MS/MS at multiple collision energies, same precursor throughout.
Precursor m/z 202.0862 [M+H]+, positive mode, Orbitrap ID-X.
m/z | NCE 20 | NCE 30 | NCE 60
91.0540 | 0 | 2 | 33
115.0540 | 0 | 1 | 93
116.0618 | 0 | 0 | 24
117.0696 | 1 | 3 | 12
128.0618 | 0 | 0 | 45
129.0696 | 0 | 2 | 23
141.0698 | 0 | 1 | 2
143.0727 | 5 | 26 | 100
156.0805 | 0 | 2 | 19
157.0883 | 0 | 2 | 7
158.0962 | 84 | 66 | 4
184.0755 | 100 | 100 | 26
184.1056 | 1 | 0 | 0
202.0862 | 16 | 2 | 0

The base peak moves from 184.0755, C12H10NO+, at the lowest energy to 143.0727, C10H9N+, at the highest.
Question: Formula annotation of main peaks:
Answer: 184.0755 C12H10NO+, 158.0962 C11H12N+, 156.0805 C11H10N+, 143.0727 C10H9N+
Question: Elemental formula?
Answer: C12H11NO2
Question: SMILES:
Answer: Cn1ccc(C(=O)O)c1-c1ccccc1
